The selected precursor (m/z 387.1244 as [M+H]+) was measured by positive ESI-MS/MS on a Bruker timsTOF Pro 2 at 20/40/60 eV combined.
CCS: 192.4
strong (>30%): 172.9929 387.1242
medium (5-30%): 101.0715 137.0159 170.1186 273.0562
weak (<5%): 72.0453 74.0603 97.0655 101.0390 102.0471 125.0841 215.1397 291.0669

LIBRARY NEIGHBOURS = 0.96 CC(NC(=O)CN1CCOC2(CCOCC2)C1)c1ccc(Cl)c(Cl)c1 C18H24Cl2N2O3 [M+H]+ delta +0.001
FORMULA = C18H24Cl2N2O3
FRAGMENTS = 291.0669 C12H17Cl2N2O2+; 273.0562 C12H15Cl2N2O+; 172.9929 C8H7Cl2+; 170.1186 C9H16NO2+; 137.0159 C8H6Cl+; 102.0471 C8H6+; 101.0715 C4H9N2O+; 97.0655 C6H9O+
GROUPS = amide; tertiary amine; benzene ring; morpholine; aryl chloride
SMILES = CC(NC(=O)CN1CCOC2(CCOCC2)C1)c1ccc(Cl)cc1Cl
NAME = N-[1-(2,4-dichlorophenyl)ethyl]-2-{1,9-dioxa-4-azaspiro[5.5]undecan-4-yl}acetamide
